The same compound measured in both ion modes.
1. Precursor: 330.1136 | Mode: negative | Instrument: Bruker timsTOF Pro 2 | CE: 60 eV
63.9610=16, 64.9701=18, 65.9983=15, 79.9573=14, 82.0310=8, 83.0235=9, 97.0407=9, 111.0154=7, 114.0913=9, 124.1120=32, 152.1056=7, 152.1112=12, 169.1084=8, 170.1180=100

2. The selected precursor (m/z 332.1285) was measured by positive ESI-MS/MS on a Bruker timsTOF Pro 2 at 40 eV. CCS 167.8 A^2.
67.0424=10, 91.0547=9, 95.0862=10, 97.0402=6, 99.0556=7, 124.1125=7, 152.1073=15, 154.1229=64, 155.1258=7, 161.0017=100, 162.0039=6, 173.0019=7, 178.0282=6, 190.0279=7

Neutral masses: 331.1209 from 330.1136 as [M-H]-, 331.1212 from 332.1285 as [M+H]+.
So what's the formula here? C13H21N3O5S
What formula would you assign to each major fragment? from the [M+H]+ precursor, 161.0017 C4H5N2O3S+, 154.1229 C9H16NO+, 152.1073 C9H14NO+, 95.0862 C7H11+, 67.0424 C4H5N+
Inferred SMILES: Cc1onc(N)c1S(=O)(=O)N1CCCCC1CCCC(=O)O
